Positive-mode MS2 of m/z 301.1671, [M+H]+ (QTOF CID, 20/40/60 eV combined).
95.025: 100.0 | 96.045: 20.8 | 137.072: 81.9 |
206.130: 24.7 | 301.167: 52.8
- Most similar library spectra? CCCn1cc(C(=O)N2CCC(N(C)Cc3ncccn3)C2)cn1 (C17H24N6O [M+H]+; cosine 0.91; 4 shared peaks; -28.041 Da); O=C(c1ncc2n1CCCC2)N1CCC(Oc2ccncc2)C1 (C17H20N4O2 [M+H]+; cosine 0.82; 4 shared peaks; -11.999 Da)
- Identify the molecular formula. C16H20N4O2
- Peak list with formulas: 206.130 C11H16N3O+; 137.072 C7H9N2O+; 96.045 C5H6NO+; 95.025 C4H3N2O+
- Canonical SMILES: CC(C)n1ccc(C(=O)N2CCC(Oc3cccnc3)C2)n1
